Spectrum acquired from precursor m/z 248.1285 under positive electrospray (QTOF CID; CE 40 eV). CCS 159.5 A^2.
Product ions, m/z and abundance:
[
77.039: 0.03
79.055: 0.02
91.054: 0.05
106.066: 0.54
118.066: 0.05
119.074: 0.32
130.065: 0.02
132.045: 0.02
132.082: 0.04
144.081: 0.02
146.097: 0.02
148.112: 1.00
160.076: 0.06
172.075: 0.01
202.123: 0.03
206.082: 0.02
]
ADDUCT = [M+H]+
FORMULA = C14H17NO3
SMILES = CCCc1ccc(N2CC(C(=O)O)CC2=O)cc1
